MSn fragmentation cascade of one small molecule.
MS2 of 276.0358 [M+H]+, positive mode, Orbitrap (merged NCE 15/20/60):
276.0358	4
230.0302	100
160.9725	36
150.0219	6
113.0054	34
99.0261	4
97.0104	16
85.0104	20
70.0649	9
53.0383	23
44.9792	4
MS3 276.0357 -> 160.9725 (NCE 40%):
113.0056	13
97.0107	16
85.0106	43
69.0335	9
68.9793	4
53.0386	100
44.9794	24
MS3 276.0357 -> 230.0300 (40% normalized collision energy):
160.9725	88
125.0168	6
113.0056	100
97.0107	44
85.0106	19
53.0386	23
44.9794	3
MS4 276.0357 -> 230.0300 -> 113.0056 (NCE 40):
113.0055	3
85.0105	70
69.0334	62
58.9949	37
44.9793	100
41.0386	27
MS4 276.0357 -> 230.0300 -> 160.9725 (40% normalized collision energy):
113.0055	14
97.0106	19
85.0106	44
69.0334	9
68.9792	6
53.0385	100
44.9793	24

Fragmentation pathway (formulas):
C10H14NO4S2+ -(C5H9NO2)-> C5H5O2S2+
C10H14NO4S2+ -(CH2O2)-> C9H12NO2S2+ -(C4H7N)-> C5H5O2S2+
Which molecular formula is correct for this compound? C10H13NO4S2. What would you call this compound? 1-[(5-methylthiophen-2-yl)sulfonyl]pyrrolidine-2-carboxylic acid. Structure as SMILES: Cc1ccc(S(=O)(=O)N2CCCC2C(=O)O)s1.
